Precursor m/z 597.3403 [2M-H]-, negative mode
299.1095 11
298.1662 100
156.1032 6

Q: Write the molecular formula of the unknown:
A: C15H25NO5
Q: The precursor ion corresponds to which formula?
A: C30H49N2O10-
Q: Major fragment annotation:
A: 298.1662 C15H24NO5-; 156.1032 C8H14NO2-
Q: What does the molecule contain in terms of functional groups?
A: carboxylic acid; amide
Q: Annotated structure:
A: CC(C)C1OCCC1C(=O)NC1(CC(=O)O)CCOCC1
Q: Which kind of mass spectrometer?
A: Bruker timsTOF Pro 2
Q: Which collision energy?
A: 40 eV
Q: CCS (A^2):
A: 240.2
